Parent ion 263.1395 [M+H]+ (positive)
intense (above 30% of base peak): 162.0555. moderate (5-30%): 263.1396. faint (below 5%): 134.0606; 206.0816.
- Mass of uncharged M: 262.1317
- Formulas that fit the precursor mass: C14H18N2O3 (+1.8 ppm), C11H19FN2O4 (-2.5 ppm), C9H18F4N2O2 (+6.8 ppm); 13 CHNOPSFCl formulas within 10 ppm
- Elemental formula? C14H18N2O3
- Which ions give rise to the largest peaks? 162.0555 C9H8NO2+
- What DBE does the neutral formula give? 7
- Suggested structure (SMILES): O1CCN(C(=O)c2cccc(NC(C)=O)c2)CC1C
- Instrument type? Bruker timsTOF Pro 2
- Which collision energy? 20 eV
- CCS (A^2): 159.4
